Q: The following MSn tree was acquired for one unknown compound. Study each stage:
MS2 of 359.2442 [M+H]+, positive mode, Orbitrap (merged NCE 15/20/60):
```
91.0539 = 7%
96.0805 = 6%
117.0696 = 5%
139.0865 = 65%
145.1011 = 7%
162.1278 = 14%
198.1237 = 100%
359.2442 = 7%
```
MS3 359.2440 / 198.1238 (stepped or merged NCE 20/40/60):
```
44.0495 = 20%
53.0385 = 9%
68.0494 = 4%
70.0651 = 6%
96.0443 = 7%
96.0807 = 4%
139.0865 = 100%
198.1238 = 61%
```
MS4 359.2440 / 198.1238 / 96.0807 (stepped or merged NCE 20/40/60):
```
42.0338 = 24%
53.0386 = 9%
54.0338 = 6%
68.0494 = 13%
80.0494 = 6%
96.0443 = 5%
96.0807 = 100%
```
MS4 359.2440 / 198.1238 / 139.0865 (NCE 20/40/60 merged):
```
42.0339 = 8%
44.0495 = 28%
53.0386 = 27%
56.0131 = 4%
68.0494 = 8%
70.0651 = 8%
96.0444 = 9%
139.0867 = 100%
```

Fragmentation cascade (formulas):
C20H31N4O2+, minus C11H15N gives C9H16N3O2+, minus C3H6N2O2 gives C6H10N+
C20H31N4O2+, minus C11H15N gives C9H16N3O2+, minus C2H5NO gives C7H11N2O+
formula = C20H30N4O2
smiles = CNC(=O)CN1CCC(NC(=O)N2CCC(c3ccccc3)CC2)CC1
